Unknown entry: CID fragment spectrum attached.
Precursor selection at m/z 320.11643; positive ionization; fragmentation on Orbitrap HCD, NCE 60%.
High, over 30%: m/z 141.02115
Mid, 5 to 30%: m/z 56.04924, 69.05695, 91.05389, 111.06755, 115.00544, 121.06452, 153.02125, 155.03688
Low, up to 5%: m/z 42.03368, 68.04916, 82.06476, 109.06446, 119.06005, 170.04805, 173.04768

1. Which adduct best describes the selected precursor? [M+H]+
2. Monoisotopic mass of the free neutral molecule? 319.1088
3. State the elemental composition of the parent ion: C16H19ClN3O2+
4. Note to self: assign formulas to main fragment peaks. 155.03688 C7H8ClN2+; 153.02125 C7H6ClN2+; 141.02115 C6H6ClN2+; 121.06452 C8H9O+; 115.00544 C4H4ClN2+; 111.06755 C6H9NO+; 91.05389 C7H7+; 56.04924 C3H6N+
5. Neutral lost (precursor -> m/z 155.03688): C9H11NO2
6. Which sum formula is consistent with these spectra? C16H18ClN3O2
7. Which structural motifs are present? amide, benzene ring, pyrazole, aryl chloride
8. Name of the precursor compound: 1-{3-[(4-chloro-1H-pyrazol-1-yl)methyl]azetidin-1-yl}-2-(3-methylphenoxy)ethan-1-one
9. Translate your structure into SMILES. Cc1cccc(OCC(=O)N2CC(Cn3cc(Cl)cn3)C2)c1
